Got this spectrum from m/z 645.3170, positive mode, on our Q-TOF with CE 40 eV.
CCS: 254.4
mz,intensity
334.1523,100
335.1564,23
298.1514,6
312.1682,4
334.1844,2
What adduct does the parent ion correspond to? [2M+Na]+
Anyone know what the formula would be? C18H21N3O2
